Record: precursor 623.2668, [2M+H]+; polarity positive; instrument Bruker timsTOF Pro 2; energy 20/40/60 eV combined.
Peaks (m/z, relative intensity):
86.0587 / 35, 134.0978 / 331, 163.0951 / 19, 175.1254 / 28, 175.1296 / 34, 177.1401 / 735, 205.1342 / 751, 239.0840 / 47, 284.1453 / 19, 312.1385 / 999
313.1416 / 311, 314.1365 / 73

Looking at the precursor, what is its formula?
C28H43N6O6S2+
Which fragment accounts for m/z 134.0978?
C9H12N+
Formula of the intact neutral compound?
C14H21N3O3S
Sum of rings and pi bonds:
6
Resolved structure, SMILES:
c1cccc(CC2C(=O)NCCCN2S(=O)(=O)NCC)c1
